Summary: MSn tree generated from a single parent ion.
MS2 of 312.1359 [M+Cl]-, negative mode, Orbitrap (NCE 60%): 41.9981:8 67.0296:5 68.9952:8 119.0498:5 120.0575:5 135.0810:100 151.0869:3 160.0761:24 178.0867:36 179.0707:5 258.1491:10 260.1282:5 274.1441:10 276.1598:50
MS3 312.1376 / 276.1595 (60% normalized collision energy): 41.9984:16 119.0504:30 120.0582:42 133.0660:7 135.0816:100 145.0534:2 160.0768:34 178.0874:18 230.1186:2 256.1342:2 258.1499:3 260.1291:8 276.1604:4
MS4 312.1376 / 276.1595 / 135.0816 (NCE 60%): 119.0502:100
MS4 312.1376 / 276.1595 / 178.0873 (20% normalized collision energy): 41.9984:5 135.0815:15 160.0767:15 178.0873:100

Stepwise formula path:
C16H23ClNO3-, minus ClH gives C16H22NO3-, minus C7H11NO2 gives C9H11O-
C16H23ClNO3-, minus ClH gives C16H22NO3-, minus C6H10O gives C10H12NO2-
{"formula": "C16H23NO3", "smiles": "CC(C)c1ccc(C(=O)NC2CCCCC2O)c(O)c1"}
